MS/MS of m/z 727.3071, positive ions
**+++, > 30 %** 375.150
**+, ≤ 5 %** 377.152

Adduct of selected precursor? [2M+Na]+
Monoisotopic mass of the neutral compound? 352.1598
Best-fit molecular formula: C18H22F2N2O3
Instrument: Bruker timsTOF Pro 2
Which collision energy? 40 eV
CCS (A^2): 259.8
